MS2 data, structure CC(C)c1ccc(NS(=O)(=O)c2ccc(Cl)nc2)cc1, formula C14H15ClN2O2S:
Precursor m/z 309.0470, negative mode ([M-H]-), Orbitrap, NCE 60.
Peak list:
```text
175.9572 [1.00]
134.0970 [0.67]
111.9955 [0.35]
293.0153 [0.24]
133.0892 [0.19]
245.0843 [0.15]
127.9903 [0.09]
309.0468 [0.07]
294.0230 [0.05]
229.0525 [0.04]
```
